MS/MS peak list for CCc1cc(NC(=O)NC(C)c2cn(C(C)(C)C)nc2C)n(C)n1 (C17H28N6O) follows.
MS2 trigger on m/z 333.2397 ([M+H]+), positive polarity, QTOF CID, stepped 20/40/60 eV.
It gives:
| m/z | rel. int. |
|---|---|
| 98.072 | 10 |
| 109.077 | 100 |
| 124.051 | 10 |
| 126.103 | 65 |
| 152.083 | 84 |
| 169.109 | 13 |
| 195.125 | 17 |
| 277.178 | 54 |
| 333.239 | 10 |
